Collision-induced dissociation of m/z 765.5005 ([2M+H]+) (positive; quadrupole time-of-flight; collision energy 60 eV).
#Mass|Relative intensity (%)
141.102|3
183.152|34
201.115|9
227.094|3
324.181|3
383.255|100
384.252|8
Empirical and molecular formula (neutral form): C21H30N6O
Fragmentation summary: 383.255 C21H31N6O+, 201.115 C11H13N4+, 141.102 C7H13N2O+
Chemical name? 3-phenyl-N-{[1-(propan-2-yl)piperidin-3-yl]methyl}-5H,6H,7H,8H-[1,2,4]triazolo[4,3-a]pyrazine-7-carboxamide
SMILES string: n1nc(-c2ccccc2)n2c1CN(C(=O)NCC1CCCN(C(C)C)C1)CC2
